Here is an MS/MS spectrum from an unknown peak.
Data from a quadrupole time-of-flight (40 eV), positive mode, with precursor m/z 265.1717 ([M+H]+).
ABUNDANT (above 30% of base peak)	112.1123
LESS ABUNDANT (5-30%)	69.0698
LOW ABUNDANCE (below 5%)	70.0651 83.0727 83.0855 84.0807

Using [M+H]+, the arithmetic 265.1717 - 1.0073 gives 264.1644 Da for M.
Taking C15H21FN2O from the 9 candidates at 10 ppm (+2.4 ppm error, RDBE 6).
Identify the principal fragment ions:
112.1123 C7H14N+, loss of C8H8FNO
69.0698 C5H9+, loss of C10H13FN2O
Proposed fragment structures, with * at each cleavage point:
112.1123 *CN1CCCC(C)C1
Taken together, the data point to Cc1ccc(F)cc1NC(=O)CN1CCCC(C)C1 (C15H21FN2O).
